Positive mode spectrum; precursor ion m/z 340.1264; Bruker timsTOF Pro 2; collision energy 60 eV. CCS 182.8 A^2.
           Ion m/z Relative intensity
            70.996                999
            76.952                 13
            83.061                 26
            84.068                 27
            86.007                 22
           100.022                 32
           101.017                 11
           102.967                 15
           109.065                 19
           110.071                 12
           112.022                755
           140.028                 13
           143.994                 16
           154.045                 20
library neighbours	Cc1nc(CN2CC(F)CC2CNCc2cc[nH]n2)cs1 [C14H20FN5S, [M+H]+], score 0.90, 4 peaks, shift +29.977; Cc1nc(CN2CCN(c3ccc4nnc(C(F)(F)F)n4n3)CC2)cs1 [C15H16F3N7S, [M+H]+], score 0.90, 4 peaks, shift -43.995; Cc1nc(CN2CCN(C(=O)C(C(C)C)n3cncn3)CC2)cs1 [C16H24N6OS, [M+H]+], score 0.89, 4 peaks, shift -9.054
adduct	[M+H]+
neutral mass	339.1188
candidate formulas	C14H21N5OS2 (+1.1 ppm), C9H16F3N9S (-3.0 ppm), C16H19F2N3OS (-7.6 ppm), C11H22F4NO4P (-9.2 ppm); 62 CHNOPSFCl formulas within 10 ppm
formula	C14H21N5OS2
fragments	112.022 C5H6NS+, 100.022 C4H6NS+
smiles	N1(Cc2csc(C)n2)CCN(c2nc(CCOC)ns2)CC1
name	1-[3-(2-methoxyethyl)-1,2,4-thiadiazol-5-yl]-4-[(2-methyl-1,3-thiazol-4-yl)methyl]piperazine
